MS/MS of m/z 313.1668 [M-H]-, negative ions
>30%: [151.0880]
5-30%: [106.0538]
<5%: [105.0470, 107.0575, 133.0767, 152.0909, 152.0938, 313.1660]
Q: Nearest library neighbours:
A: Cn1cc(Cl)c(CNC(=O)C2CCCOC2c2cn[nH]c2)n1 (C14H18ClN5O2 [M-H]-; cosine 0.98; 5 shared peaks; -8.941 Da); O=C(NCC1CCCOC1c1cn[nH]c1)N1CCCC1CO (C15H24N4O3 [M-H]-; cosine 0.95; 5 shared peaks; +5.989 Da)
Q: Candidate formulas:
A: C13H27FO7 (0.0 ppm), C17H22N4O2 (-0.6 ppm), C17H30OS2 (+0.9 ppm), C14H26ClF3N2 (+1.3 ppm); 28 CHNOPSFCl formulas within 10 ppm
Q: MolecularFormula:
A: C17H22N4O2
Q: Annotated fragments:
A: 151.0880 C8H11N2O-, 133.0767 C8H9N2-, 106.0538 C6H6N2-, 105.0470 C6H5N2-
Q: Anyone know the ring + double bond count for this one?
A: 9
Q: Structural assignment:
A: CCc1cnccc1CNC(=O)C1CCCOC1c1cn[nH]c1
Q: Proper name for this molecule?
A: (2R,3R)-N-[(3-ethylpyridin-4-yl)methyl]-2-(1H-pyrazol-4-yl)oxane-3-carboxamide
Q: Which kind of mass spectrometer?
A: Bruker timsTOF Pro 2
Q: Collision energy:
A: 20/40/60 eV combined
Q: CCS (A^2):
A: 177.2
